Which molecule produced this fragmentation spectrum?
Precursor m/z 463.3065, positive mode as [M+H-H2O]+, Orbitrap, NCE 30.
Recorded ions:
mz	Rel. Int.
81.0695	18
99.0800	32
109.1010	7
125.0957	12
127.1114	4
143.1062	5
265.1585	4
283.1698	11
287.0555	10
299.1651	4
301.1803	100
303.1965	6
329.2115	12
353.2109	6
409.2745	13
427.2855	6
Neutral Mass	480.3087
Precursor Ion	C27H43O6+
Fragments	409.2745 C27H37O3+, 329.2115 C21H29O3+, 301.1803 C19H25O3+, 283.1698 C19H23O2+, 125.0957 C8H13O+, 109.1010 C8H13+, 99.0800 C6H11O+, 81.0695 C6H9+
Formula	C27H44O7
Rdbe	6
Class	Lipids and lipid-like molecules > Steroids and steroid derivatives > Bile acids, alcohols and derivatives
Np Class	Terpenoids > Steroids
Groups	ketone; alcohol; steroid-type tetracycle
Smiles	CC(C)(O)CCC(O)C(C)(O)C1CCC2(O)C3=CC(=O)C4CC(O)C(O)CC4(C)C3CCC12C
Name	20-HYDROXYECDYSONE
